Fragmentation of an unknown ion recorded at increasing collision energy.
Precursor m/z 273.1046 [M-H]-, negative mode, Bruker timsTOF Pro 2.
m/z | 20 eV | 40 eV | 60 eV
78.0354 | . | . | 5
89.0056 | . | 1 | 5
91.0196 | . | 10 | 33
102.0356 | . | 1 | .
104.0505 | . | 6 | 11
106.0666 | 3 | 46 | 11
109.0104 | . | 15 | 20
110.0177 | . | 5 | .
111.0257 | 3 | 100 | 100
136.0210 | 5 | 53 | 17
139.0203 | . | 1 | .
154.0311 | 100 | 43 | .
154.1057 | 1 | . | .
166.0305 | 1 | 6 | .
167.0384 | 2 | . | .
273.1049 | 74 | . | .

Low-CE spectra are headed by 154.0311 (C7H5FNO2-); high-CE spectra are headed by 111.0257 (C6H4FO-).
Provide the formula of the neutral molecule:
C15H15FN2O2
Structure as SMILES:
CC(CNC(=O)c1cc(F)ccc1O)c1ccncc1
